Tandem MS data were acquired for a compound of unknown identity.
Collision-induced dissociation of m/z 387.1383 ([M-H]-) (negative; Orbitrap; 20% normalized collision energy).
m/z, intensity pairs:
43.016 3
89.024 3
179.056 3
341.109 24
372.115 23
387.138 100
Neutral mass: 388.1457. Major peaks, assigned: 372.115 C19H20N2O4S-; 341.109 C19H19NO3S-. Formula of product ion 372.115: C19H20N2O4S-. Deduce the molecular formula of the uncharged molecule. C20H24N2O4S. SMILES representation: COc1ccc(NS(=O)(=O)c2c(C)cc(C)cc2C)cc1N1CCCC1=O.
